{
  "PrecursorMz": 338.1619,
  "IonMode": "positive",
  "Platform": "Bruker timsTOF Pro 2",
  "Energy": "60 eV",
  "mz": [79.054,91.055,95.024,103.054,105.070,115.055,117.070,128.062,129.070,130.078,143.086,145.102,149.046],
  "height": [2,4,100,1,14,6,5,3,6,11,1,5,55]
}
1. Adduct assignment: [M+H]+
2. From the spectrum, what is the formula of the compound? C18H19N5O2
3. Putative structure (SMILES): c1(C)ccccc1C1CCCN1C(=O)Cn1ncn2nccc2c1=O
